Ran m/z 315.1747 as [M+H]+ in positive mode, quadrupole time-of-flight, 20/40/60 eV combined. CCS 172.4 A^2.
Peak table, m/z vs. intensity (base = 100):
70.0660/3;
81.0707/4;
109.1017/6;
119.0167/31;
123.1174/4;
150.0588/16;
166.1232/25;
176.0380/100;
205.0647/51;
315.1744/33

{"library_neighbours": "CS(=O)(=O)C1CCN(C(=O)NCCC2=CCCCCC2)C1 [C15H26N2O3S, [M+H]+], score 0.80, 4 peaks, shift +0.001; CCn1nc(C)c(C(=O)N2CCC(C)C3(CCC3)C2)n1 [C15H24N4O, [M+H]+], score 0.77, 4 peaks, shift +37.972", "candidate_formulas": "C8H26N8OS2 (+1.0 ppm), C15H26N2O3S (+3.2 ppm), C16H19FN6 (+6.0 ppm), C8H23FN8O2S (+8.1 ppm); 32 CHNOPSFCl formulas within 10 ppm", "formula": "C15H26N2O3S", "fragments": "176.0380 C6H10NO3S+; 166.1232 C10H16NO+; 150.0588 C5H12NO2S+; 123.1174 C9H15+; 119.0167 C4H7O2S+; 109.1017 C8H13+; 81.0707 C6H9+; 70.0660 C4H8N+", "smiles": "CN(C(=O)NCC(C)(C)C1=CCCC1)C1CCS(=O)(=O)C1"}
